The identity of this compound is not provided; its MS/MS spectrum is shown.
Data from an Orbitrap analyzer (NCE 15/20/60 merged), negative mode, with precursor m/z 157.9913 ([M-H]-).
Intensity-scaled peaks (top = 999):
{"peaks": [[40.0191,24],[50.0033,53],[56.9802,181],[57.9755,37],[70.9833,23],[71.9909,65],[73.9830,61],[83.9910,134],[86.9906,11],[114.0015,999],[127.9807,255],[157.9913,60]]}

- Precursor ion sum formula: C5H4NO3S-
- What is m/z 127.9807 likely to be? C4H2NO2S-
- Proposed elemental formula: C5H5NO3S
- Moieties: carboxylic acid; alcohol; thiazole
- Enter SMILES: O=C(O)c1csc(CO)n1
